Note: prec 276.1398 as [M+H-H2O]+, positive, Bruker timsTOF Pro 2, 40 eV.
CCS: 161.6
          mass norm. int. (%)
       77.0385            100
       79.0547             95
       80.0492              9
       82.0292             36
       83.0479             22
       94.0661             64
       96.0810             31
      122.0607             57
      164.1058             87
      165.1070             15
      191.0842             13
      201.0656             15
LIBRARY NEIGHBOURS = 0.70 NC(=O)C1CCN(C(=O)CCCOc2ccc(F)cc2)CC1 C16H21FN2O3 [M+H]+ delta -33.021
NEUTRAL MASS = 293.1427
FORMULA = C16H20FNO3
FRAGMENTS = 164.1058 C10H14NO+, 79.0547 C6H7+, 77.0385 C6H5+
SMILES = O=C(CCCOc1ccccc1F)N1CC(O)C2(CC2)C1
NAME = 4-(2-fluorophenoxy)-1-{7-hydroxy-5-azaspiro[2.4]heptan-5-yl}butan-1-one
